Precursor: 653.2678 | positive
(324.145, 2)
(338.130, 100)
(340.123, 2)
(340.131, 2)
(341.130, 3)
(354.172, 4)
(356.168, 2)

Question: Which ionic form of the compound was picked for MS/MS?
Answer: [2M+Na]+
Question: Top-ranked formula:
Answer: C17H21N3OS
Question: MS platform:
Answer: Bruker timsTOF Pro 2
Question: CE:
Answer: 20/40/60 eV combined
Question: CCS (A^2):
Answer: 244.4
